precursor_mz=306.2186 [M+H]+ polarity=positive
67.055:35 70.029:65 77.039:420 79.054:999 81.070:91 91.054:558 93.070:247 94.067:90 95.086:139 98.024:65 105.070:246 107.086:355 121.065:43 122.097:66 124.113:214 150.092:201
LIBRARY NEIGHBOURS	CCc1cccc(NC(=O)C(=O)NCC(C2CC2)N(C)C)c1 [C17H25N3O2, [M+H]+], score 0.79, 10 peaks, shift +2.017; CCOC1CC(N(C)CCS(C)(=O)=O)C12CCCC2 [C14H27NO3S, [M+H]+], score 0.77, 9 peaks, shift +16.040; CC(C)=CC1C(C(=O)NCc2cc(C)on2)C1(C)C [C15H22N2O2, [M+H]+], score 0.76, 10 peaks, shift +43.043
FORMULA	C17H27N3O2
PRECURSOR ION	C17H28N3O2+
GROUPS	amide, urea, pyrrolidine
SMILES	O=C(CCNC(=O)N1CC2CC=CCC2C1)NC1CCCC1
NAME	3-[(2,3,3a,4,7,7a-hexahydro-1H-isoindole-2-carbonyl)amino]-N-cyclopentylpropanamide
INSTRUMENT	Bruker timsTOF Pro 2
COLLISION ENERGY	60 eV
CCS	183.1
